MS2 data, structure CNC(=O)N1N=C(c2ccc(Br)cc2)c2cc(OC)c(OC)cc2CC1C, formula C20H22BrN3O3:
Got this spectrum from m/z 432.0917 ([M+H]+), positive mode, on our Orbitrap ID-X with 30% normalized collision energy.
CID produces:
mz:177.0911 ab:27 <C11H13O2+>
mz:204.1021 ab:28 <C12H14NO2+>
mz:276.1261 ab:49 <C18H16N2O+>
mz:307.1081 ab:67 <C18H15N2O3+>
mz:321.1237 ab:100 <C19H17N2O3+>
mz:322.1315 ab:77 <C19H18N2O3+>
mz:375.0704 ab:20 <C18H20BrN2O2+>
mz:432.0918 ab:38 <C20H23BrN3O3+>
